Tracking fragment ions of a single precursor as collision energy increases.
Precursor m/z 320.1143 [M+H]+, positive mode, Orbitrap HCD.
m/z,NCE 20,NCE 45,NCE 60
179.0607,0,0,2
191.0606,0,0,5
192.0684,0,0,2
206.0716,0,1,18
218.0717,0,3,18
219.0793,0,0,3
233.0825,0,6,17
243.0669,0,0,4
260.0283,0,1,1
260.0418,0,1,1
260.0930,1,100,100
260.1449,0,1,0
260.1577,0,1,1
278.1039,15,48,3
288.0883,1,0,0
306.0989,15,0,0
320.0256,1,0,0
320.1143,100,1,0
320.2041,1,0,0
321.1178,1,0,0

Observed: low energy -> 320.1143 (C17H14N5O2+) base peak; high energy -> 260.0930 (C15H10N5+) base peak.
Identify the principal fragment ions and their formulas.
306.0989 C16H12N5O2+, 278.1039 C15H12N5O+, 260.0930 C15H10N5+
Candidate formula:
C17H13N5O2
Proposed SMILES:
COC(=O)c1cc2c([nH]c3ccccc32)c(-c2ccnc(N)n2)n1
